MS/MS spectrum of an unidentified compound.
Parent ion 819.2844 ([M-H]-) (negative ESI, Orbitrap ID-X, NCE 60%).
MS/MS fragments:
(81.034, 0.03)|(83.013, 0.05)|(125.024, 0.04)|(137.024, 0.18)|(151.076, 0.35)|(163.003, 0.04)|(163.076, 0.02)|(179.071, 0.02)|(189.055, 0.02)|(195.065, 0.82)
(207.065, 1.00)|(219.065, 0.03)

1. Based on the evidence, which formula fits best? C43H48O16
2. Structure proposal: CCCC(=O)c1c(O)c(CC2=C(O)C(C)(C)C(=O)C(C(C)=O)=C2O)c(O)c(Cc2c(O)c(CC3=C(O)C(C)(C)C(=O)C(C(C)=O)=C3O)c(O)c(C(=O)CCC)c2O)c1O
3. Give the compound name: Dryocrassin ABBA
